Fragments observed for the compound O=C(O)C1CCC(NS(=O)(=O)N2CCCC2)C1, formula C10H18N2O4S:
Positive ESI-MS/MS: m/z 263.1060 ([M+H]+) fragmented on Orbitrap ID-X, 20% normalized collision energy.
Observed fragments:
165.1388,"100"
134.0271,"88"
245.0958,"68"
151.0537,"18"
263.1063,"9"
67.0542,"4"
112.0757,"4"
